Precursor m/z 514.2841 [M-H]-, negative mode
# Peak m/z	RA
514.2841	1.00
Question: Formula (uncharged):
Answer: C26H45NO7S
Question: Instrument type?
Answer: Orbitrap ID-X
Question: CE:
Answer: NCE 20
